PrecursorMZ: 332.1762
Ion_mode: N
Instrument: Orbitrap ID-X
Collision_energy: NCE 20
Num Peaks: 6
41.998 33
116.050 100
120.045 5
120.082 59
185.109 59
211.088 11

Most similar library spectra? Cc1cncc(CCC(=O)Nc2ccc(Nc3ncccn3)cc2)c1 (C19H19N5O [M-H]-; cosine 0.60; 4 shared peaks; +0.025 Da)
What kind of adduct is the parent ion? [M-H]-
Elemental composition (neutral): C21H23N3O
Precursor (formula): C21H22N3O-
Main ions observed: 211.088 C13H11N2O-, 185.109 C12H13N2-, 120.082 C8H10N-, 116.050 C8H6N-, 41.998 CNO-
Class-specific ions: 41.998 = cyanate
Putative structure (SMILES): c1(C(C#N)C2CCCN2C(=O)Nc2ccc(CC)cc2)ccccc1
